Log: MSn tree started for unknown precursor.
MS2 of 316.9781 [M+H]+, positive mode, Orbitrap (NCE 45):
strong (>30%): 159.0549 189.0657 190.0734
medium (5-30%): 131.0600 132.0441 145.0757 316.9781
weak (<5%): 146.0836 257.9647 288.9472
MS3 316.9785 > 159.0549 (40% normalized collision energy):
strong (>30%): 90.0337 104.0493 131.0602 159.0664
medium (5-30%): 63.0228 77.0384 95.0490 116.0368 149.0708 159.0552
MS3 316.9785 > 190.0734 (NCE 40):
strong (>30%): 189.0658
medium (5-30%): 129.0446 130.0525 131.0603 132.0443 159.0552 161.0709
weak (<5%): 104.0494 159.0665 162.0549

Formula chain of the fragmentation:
C10H10IN2O2+ -(CH3IO)-> C9H7N2O+
C10H10IN2O2+ -(I)-> C10H10N2O2+
1. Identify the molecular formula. C10H9IN2O2
2. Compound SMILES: Cn1nc2cc(C(=O)OC)ccc2c1I
